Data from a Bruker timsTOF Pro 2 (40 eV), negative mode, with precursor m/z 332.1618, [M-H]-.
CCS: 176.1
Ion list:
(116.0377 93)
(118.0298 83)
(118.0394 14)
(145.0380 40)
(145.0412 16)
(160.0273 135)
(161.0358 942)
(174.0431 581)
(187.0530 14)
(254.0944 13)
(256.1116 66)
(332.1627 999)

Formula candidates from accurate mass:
C17H23N3O4 (+0.7 ppm), C14H24FN3O5 (-2.8 ppm), C14H27N3O4S (-9.5 ppm); 32 CHNOPSFCl formulas within 10 ppm
Which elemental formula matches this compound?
C17H23N3O4
What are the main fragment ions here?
256.1116 C14H14N3O2-, 116.0377 C7H4N2-
Equivalents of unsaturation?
8
Which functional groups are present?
alcohol, methoxy, benzene ring, pyrrolidine, pyrimidine
Putative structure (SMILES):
c1(=O)c2ccccc2nc(N2CC(OC)CC2COC)n1CCO
